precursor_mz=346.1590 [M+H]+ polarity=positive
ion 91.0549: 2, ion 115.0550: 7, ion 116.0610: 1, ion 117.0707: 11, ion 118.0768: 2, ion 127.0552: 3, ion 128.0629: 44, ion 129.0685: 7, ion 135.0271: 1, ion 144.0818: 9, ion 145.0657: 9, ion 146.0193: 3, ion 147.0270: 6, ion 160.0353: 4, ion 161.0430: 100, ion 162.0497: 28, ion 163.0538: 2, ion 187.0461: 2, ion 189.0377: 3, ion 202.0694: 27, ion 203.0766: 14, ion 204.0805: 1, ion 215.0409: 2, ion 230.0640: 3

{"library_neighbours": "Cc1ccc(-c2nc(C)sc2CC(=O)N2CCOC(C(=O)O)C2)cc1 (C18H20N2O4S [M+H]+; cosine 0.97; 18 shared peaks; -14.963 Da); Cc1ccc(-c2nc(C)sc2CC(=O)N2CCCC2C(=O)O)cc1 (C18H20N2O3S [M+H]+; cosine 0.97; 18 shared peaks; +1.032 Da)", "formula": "C18H23N3O2S", "smiles": "CC(C)NC(=O)CNC(=O)Cc1sc(C)nc1-c1ccc(C)cc1", "instrument": "Bruker timsTOF Pro 2", "collision_energy": "60 eV", "ccs": "194.6"}
